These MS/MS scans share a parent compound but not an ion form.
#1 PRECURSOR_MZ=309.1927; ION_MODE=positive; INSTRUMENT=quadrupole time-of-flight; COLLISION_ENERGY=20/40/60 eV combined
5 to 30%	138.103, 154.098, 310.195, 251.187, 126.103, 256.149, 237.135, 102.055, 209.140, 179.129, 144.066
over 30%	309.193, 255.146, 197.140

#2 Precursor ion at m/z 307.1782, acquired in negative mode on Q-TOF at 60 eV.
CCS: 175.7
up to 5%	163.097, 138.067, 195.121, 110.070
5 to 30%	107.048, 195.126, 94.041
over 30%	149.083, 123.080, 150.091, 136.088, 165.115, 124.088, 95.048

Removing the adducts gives 308.1854 from 309.1927 as [M+H]+, 308.1855 from 307.1782 as [M-H]-.
1. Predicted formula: C15H24N4O3
2. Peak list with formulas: from the [M+H]+ precursor, 255.146 C11H19N4O3+; 251.187 C13H23N4O+; 197.140 C9H17N4O+; 154.098 C7H12N3O+; 138.103 C7H12N3+
3. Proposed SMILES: C1(c2nc(CCC)n[nH]2)CN(C(=O)COCC2CC2)CCO1
4. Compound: 2-(cyclopropylmethoxy)-1-[2-(3-propyl-1H-1,2,4-triazol-5-yl)morpholin-4-yl]ethan-1-one
